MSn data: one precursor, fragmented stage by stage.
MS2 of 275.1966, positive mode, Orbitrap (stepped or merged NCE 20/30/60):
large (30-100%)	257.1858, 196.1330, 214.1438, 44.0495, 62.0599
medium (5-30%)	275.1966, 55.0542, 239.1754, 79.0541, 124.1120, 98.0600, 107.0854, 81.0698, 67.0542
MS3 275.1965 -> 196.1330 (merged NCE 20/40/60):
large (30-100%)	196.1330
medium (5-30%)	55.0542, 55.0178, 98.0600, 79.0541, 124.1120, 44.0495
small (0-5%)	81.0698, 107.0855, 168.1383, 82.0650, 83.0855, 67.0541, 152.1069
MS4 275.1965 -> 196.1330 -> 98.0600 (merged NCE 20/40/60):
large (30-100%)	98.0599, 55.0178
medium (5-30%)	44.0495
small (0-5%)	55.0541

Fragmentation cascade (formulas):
C13H27N2O4+ -(C2H9NO2)-> C11H18NO2+ -(C6H10O)-> C5H8NO+
Adduct	[M+H]+
Formula	C13H26N2O4
Smiles	O=C(CCCCCCCC(=O)NCCO)NCCO
Name	Adelmidrol
